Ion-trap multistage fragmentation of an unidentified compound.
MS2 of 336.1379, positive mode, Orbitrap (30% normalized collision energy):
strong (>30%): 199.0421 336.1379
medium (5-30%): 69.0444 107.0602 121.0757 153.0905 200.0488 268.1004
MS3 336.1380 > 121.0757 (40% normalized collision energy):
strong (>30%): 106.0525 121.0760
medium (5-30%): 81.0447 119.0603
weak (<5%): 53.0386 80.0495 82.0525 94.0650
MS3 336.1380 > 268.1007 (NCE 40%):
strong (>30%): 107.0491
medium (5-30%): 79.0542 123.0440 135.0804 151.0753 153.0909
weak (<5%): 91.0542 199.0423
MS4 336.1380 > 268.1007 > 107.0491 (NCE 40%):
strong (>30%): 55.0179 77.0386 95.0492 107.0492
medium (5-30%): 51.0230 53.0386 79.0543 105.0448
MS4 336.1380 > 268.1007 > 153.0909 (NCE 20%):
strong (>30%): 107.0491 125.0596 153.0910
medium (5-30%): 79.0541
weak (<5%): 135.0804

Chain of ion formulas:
C16H22N3O3S+ -(C9H13NO3S)-> C7H9N2+
C16H22N3O3S+ -(C3H4N2)-> C13H18NO3S+ -(C6H11NO2S)-> C7H7O+
- Adduct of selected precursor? [M+H]+
- Composition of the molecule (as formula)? C16H21N3O3S
- Tentative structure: C1CC(c2ncc[nH]2)N(S(=O)(=O)c2ccc(OCC)cc2C)C1
